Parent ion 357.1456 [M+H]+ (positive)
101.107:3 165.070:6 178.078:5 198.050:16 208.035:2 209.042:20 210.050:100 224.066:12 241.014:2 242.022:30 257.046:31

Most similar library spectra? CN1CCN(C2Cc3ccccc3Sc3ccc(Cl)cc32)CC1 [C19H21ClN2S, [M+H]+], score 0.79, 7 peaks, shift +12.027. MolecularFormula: C20H24N2S2. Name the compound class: Benzothiepins / Dibenzothiepins. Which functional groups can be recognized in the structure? tertiary amine; thioether; benzene ring; piperazine. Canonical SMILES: CSc1ccc2c(c1)C(N1CCN(C)CC1)Cc1ccccc1S2. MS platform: Orbitrap ID-X. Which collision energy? NCE 60.
